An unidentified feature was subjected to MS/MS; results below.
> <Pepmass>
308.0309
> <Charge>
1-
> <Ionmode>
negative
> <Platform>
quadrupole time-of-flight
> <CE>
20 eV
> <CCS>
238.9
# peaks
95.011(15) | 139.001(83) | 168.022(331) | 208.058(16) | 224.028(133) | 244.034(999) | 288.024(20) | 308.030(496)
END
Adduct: [M-H]-
Formula: C12H11ClF3NO3
Smiles: c1ccc(C)c(Cl)c1C(=O)NC(CC(=O)O)C(F)(F)F
